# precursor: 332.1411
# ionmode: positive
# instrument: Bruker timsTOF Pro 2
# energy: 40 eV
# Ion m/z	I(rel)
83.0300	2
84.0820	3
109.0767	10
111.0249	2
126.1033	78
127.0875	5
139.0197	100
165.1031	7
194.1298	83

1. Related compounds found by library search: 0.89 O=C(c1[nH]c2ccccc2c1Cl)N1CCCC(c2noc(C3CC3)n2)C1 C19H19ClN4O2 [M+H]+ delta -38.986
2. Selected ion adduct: [M+H]+
3. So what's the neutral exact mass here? 331.1332
4. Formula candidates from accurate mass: C19H22ClNO2 (-0.3 ppm), C18H22NO3P (+0.3 ppm), C17H18FN3O3 (+1.8 ppm), C10H23F2N5OS2 (+7.9 ppm), C15H26NO3PS (-9.9 ppm); 55 CHNOPSFCl formulas within 10 ppm
5. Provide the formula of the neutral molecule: C17H18FN3O3
6. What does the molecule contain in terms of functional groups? amide; phenol; benzene ring; piperidine; aryl fluoride
7. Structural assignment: O=C(c1c(O)cccc1F)N1CCCC(c2noc(C3CC3)n2)C1
